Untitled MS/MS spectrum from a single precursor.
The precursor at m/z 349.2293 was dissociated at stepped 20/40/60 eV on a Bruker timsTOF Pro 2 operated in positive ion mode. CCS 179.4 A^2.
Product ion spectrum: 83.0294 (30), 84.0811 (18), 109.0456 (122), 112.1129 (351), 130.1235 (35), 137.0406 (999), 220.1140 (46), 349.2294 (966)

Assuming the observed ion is [M+H]+, M is 349.2293 - 1.0073 = 348.2220 Da.
Note: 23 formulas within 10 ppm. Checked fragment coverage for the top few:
C20H29FN2O2 +2.1 ppm, 97%
C15H30ClFN6 +4.5 ppm, 87%
C13H26F2N8O +6.5 ppm, 38%
Flag: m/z 130.1235 has no C15H30ClFN6-derived formula; C20H29FN2O2 gives C7H16NO+.
Final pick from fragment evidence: C20H29FN2O2, at +2.1 ppm, RDBE 7.
Fragment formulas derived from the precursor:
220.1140 C13H15FNO+, loss of C7H15NO
137.0406 C8H6FO+, loss of C12H24N2O
130.1235 C7H16NO+, loss of C13H14FNO
112.1129 C7H14N+, loss of C13H16FNO2
109.0456 C7H6F+, loss of C13H24N2O2; fluorobenzyl
Candidate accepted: Cc1ccc(C(=O)N2CCC(OCCN3CCCCC3)CC2)c(F)c1, C20H29FN2O2.
